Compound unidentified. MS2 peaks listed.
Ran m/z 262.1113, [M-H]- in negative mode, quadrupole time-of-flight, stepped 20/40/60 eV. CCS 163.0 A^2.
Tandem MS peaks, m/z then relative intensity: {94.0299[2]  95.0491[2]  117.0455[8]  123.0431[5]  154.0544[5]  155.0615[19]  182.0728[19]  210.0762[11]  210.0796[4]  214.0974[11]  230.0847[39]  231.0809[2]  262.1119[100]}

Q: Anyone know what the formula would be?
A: C12H14FN5O
Q: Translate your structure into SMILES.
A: COC1CN(c2ncccc2F)CC1c1c[nH]nn1
